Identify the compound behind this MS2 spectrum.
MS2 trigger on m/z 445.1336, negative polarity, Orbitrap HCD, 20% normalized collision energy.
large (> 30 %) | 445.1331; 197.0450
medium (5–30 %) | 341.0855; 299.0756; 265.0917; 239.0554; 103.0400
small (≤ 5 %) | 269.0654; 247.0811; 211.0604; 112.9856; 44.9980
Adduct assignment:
[M-H]-
What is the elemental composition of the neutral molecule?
C19H26O12
What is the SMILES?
COc1cc(C(=O)OCC2OC(OC(C)(C)C(=O)O)C(O)C(O)C2O)cc(OC)c1O
